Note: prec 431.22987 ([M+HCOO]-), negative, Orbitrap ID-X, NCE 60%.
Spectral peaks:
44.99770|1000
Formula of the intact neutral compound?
C21H30N4O3
Determine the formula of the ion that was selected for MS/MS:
C22H31N4O5-
What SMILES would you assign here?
Cc1nc(CN2CCC(CNC(=O)NCc3cccc(CO)c3)CC2)oc1C
